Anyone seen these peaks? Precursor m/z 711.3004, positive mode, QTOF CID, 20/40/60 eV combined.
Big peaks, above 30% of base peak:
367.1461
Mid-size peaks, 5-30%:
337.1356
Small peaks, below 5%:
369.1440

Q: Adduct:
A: [2M+Na]+
Q: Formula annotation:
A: C19H24N2O2S
